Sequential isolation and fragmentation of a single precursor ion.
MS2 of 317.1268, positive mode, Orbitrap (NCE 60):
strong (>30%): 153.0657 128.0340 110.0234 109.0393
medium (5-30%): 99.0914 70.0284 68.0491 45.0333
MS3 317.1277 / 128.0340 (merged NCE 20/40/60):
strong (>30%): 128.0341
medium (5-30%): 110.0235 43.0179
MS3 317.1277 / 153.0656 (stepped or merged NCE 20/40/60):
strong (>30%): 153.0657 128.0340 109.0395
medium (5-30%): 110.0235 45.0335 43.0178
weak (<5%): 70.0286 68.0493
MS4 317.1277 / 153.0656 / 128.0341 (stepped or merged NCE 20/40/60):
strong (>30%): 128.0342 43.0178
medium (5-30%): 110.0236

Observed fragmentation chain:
C12H21N4O4S+, minus C5H12N2O2S gives C7H9N2O2+
ADDUCT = [M+H]+
FORMULA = C12H20N4O4S
SMILES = Cc1cc(C(=O)NCCN2CCN(S(C)(=O)=O)CC2)no1
